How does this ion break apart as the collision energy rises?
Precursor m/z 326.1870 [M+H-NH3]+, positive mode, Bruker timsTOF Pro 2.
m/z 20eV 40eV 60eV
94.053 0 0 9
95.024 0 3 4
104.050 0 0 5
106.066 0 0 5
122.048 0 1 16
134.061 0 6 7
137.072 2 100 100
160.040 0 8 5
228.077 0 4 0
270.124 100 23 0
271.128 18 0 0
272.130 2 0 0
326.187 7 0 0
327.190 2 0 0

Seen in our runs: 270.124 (C15H16N3O2+) tops the low-energy scan, 137.072 (C7H9N2O+) tops the high-energy scan.
FRAGMENTS: 270.124 C15H16N3O2+; 137.072 C7H9N2O+
FORMULA: C19H26N4O2
SMILES: Cc1cccc(NC(=O)c2cc(C(C)C)n(C(C)(C)C)n2)c1C(N)=O
